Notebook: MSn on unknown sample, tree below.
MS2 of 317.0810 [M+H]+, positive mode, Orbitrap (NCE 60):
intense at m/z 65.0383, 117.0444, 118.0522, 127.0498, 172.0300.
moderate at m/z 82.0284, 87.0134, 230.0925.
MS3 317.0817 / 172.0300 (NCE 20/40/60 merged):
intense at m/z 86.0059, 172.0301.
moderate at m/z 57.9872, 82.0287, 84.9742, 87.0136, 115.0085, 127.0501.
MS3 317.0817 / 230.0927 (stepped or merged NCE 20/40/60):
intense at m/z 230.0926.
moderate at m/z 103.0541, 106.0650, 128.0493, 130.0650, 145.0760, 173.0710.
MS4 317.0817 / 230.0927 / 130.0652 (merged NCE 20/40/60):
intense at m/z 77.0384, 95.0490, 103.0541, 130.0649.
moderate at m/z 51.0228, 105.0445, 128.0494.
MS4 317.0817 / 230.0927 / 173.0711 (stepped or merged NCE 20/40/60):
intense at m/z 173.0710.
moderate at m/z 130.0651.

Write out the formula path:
C13H13N6O2S+, minus C7H5N4 gives C6H8N2O2S+
Q: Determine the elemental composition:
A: C13H12N6O2S
Q: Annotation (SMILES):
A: Cn1c(Sc2nnnn2-c2ccccc2)cc(=O)n(C)c1=O
